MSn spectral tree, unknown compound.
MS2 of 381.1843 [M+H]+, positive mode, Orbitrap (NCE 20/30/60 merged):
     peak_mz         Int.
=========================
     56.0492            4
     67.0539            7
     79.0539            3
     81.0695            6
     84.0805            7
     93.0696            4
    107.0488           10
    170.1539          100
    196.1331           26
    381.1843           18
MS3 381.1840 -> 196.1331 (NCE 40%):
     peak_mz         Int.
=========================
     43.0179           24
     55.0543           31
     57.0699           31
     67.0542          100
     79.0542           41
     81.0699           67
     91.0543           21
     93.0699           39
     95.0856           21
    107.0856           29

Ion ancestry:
C19H29N2O4S+ -(C8H11NO2S)-> C11H18NO2+
{"formula": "C19H28N2O4S", "smiles": "CS(=O)(=O)c1ccc(CNC(=O)N2CCC(C3CCOCC3)CC2)cc1"}
